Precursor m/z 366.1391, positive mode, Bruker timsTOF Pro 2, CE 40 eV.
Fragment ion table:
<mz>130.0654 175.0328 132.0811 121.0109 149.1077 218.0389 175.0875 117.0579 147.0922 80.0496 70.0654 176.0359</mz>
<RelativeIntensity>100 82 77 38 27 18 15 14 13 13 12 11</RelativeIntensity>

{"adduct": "[M+H]+", "neutral_mass": "365.1310", "precursor_ion": "C19H20N5OS+", "fragments": "175.0328 C9H7N2S+, 132.0811 C9H10N+, 130.0654 C9H8N+", "diagnostic_ions": "70.0654 = pyrrolinium (proline/pyrrolidine immonium)", "formula": "C19H19N5OS", "rdbe": "13", "groups": "urea, benzene ring, pyridine, pyrrolidine", "smiles": "O=C(NCc1nnc(-c2ccccc2)s1)N1CCCC1c1ccncc1"}
